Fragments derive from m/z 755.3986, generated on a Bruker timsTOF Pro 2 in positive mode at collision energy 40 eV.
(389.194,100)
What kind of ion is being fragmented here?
[2M+Na]+
neutral_monoisotopic_mass:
366.2056
MolecularFormula:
C21H26N4O2
